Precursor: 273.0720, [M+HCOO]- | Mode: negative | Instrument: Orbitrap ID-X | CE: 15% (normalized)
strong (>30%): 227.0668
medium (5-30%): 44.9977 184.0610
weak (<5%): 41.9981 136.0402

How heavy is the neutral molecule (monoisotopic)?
228.0746
Precursor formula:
C10H13N2O7-
Q: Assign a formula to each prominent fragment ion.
227.0668 C9H11N2O5-; 184.0610 C8H10NO4-; 41.9981 CNO-
Interpret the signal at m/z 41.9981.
CNO-
Which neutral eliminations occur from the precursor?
CH2O2 (formic acid from the adduct) to 227.0668
Any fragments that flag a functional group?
41.9981 = cyanate
Give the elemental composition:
C9H12N2O5
Compute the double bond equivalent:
5
So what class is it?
Nucleosides, nucleotides, and analogues > Pyrimidine nucleosides > Pyrimidine 2-deoxyribonucleosides
Natural-product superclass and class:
Carbohydrates; Nucleosides; Pyrimidine nucleos(t)ides
Groups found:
alcohol, pyrimidine
Compound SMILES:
O=c1ccn(C2CC(O)C(CO)O2)c(=O)[nH]1
What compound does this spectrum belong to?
2'-DEOXYURIDINE
